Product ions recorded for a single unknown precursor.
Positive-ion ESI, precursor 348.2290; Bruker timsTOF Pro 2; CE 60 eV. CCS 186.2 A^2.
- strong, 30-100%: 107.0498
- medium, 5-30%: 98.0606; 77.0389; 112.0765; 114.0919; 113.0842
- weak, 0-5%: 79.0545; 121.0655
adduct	[M+H]+
formula	C19H29N3O3
smiles	CC(=O)N1CCN(CCNC(=O)C(C)(C)Cc2ccc(O)cc2)CC1
